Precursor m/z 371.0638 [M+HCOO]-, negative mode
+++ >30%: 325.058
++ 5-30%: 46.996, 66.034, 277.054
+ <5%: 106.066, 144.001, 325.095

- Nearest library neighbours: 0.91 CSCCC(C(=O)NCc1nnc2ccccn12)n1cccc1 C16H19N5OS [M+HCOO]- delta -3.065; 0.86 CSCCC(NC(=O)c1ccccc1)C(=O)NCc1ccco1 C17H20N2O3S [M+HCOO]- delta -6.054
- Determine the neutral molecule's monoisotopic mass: 326.0656
- Molecular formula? C15H16ClFN2OS
- Determine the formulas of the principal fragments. 325.058 C15H15ClFN2OS-, 277.054 C14H11ClFN2O-, 66.034 C4H4N-, 46.996 CH3S-
- Write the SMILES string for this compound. C(CC(C(=O)Nc1ccc(F)c(Cl)c1)n1cccc1)SC
- Instrument: Orbitrap ID-X
- CE: stepped or merged NCE 15/20/60
